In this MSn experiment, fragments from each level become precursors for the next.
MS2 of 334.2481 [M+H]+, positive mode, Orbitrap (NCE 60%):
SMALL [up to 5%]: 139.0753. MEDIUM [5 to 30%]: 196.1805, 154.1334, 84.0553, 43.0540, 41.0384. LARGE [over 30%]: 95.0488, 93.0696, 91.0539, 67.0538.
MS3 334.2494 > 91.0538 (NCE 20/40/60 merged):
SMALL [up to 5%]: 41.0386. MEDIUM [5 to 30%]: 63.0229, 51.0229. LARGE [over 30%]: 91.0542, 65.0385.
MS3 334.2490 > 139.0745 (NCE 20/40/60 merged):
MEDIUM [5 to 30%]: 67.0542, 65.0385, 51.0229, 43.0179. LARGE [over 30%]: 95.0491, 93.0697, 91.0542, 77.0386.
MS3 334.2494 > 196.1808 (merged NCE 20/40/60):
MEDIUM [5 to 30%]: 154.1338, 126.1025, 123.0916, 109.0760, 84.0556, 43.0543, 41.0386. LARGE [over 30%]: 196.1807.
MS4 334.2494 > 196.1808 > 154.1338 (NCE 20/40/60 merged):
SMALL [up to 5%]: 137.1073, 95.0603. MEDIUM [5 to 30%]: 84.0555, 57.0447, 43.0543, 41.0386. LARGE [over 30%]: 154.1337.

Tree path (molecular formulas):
C19H32N3O2+ -(C12H25N3O2)-> C7H7+
C19H32N3O2+ -(C11H21N3)-> C8H11O2+
C19H32N3O2+ -(C8H10O2)-> C11H22N3+ -(C3H6)-> C8H16N3+
1. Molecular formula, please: C19H31N3O2
2. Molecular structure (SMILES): CC(C)CCn1ncc(NC(=O)C2CC23CCOCC3)c1C(C)C
